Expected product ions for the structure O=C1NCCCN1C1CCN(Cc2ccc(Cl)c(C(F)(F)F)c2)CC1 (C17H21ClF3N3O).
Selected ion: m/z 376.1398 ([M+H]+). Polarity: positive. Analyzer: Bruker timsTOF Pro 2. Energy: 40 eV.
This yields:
101.071 / 3 (C4H9N2O+), 139.087 / 6 (C7H11N2O+), 167.118 / 7 (C9H15N2O+), 193.003 / 100 (C8H5ClF3+), 274.060 / 2 (C13H12ClF3N+), 276.076 / 54 (C13H14ClF3N+), 376.140 / 5 (C17H22ClF3N3O+)
Collision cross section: 182.3
